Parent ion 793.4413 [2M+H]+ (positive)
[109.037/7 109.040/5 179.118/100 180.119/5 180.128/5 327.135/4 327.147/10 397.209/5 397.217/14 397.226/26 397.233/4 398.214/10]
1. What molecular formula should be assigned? C22H28N4O3
2. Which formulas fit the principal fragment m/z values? 179.118 C10H15N2O+; 109.040 C5H5N2O+
3. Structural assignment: CCC(CC)n1nc(C(=O)N2CCc3c(cccc3N3CCOC3=O)C2)cc1C
4. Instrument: Bruker timsTOF Pro 2
5. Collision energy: 60 eV
6. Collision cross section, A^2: 275.8
